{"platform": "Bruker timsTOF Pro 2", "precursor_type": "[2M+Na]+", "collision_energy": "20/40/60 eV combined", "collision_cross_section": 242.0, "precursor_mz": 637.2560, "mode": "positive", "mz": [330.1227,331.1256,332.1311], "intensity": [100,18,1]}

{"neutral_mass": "307.1332", "formula": "C15H18FN3O3", "rdbe": "8"}
